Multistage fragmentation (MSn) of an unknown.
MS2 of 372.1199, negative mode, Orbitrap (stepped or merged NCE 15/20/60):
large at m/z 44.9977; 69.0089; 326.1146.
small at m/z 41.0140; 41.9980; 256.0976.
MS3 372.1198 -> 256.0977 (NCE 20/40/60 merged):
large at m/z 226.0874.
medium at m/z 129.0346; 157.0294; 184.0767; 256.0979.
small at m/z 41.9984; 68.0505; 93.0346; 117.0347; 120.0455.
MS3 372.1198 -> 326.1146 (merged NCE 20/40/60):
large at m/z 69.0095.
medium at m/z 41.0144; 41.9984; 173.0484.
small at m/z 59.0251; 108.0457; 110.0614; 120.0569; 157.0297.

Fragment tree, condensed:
C18H18N3O6- -(C3H4N2O3)-> C15H14NO3-
C18H18N3O6- -(CH2O2)-> C17H16N3O4-
Adduct	[M+HCOO]-
Formula	C17H17N3O4
Smiles	O=C(Cc1coc2ccccc12)NC1(c2ncon2)CCOCC1
